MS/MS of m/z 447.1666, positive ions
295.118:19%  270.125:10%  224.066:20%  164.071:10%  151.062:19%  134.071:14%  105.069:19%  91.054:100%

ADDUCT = [M+H]+
CANDIDATE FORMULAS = C15H24FN8O5P (+0.4 ppm), C24H22N4O5 (+0.7 ppm), C13H25ClF2N8O5 (-2.5 ppm), C10H24F5N8O4P (+3.3 ppm), C18H24F2N4O7 (-4.4 ppm); 116 CHNOPSFCl formulas within 5 ppm
FORMULA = C24H22N4O5
FRAGMENTS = 295.118 C16H15N4O2+, 270.125 C15H16N3O2+, 164.071 C9H10NO2+, 134.071 C7H8N3+, 91.054 C7H7+
SMILES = Cn1c(=O)c2cc(C(=O)Nc3ccc4c(c3)OCCO4)n(Cc3ccccc3)c2n(C)c1=O
INSTRUMENT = Orbitrap ID-X
COLLISION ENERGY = NCE 60%
